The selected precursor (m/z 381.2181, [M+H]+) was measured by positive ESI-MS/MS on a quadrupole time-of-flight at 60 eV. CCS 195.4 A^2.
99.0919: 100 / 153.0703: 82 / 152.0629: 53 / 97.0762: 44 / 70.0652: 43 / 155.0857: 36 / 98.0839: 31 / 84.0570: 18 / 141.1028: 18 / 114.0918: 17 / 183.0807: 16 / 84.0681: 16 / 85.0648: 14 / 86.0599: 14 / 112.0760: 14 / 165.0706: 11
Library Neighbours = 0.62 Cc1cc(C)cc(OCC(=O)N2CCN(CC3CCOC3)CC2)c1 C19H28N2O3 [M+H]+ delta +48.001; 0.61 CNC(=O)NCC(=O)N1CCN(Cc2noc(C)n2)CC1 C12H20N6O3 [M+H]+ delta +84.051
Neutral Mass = 380.2100
Candidate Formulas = C20H29FN2O4 (-0.8 ppm), C23H28N2O3 (+2.2 ppm), C13H29FN8O2S (-2.6 ppm), C16H33N2O6P (+8.4 ppm), C11H25F5N8O (+9.7 ppm); 53 CHNOPSFCl formulas within 10 ppm
Formula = C23H28N2O3
Smiles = O=C(COc1ccc(-c2ccccc2)cc1)N1CCN(CC2CCCO2)CC1
